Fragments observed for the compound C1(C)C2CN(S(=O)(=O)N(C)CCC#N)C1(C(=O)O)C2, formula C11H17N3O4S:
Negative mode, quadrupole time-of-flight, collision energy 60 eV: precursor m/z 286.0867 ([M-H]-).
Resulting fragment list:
63.9618   0.14
64.9699   0.13
77.9649   0.35
78.9727   1.00
79.9569   0.30
79.9802   0.22
80.9660   0.05
92.9886   0.15
93.9970   0.33
96.9593   0.13
108.0444   0.04
109.0074   0.66
109.9907   0.03
120.0463   0.04
122.0598   0.04
CCS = 158.3
